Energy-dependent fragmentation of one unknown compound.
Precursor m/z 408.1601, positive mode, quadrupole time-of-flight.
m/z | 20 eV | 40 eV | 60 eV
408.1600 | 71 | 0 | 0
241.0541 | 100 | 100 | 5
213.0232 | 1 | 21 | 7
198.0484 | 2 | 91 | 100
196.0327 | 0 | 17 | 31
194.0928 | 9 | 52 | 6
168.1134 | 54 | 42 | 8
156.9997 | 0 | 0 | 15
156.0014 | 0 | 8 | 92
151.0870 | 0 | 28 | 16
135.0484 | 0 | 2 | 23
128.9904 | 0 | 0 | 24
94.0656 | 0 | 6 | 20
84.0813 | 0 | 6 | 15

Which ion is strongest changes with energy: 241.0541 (C11H11ClFN2O+) at the low end, 198.0484 (C10H10ClFN+) at the high end.
- Which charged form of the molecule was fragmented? [M+H]+
- Formula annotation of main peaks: 241.0541 C11H11ClFN2O+, 213.0232 C9H7ClFN2O+, 198.0484 C10H10ClFN+, 196.0327 C10H8ClFN+, 194.0928 C9H12N3O2+, 168.1134 C8H14N3O+, 156.0014 C7H4ClFN+, 151.0870 C8H11N2O+
- Provide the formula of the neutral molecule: C19H23ClFN5O2
- Proposed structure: n1c(C)noc1C1CCN(C(=O)NC2CCN(c3ccc(Cl)c(F)c3)C2)CC1
